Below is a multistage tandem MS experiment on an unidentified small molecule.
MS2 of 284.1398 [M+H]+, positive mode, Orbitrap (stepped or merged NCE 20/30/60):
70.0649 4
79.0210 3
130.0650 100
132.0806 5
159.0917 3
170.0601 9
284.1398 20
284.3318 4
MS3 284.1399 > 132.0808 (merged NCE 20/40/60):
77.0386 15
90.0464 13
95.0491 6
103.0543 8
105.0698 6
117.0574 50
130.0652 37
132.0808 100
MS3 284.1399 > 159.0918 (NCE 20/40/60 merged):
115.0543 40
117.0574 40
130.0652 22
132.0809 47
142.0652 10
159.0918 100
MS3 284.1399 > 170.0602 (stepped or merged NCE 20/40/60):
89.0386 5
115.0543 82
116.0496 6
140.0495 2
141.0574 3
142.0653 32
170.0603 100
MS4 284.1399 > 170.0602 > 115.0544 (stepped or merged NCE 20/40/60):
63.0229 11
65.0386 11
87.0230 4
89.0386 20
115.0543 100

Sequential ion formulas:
C16H18N3O2+ -(C7H8N2O2)-> C9H10N+
C16H18N3O2+ -(C6H7NO2)-> C10H11N2+
C16H18N3O2+ -(C5H10N2O)-> C11H8NO+ -(C2HNO)-> C9H7+
Question: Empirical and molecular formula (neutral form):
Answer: C16H17N3O2
Question: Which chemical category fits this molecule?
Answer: Carboxylic acids and derivatives / Amino acids, peptides, and analogues
Question: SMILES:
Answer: O=C1NC(Cc2c[nH]c3ccccc23)C(=O)N2CCCC12
Question: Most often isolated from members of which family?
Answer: Trichocomaceae
